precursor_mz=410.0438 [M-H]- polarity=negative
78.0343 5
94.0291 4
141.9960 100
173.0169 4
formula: C20H14FN3O2S2
fragments: 78.0343 C5H4N-
smiles: O=S(=O)(Nc1ccccc1-c1csc(-c2ccccc2F)n1)c1cccnc1
instrument: Orbitrap ID-X
collision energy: NCE 60
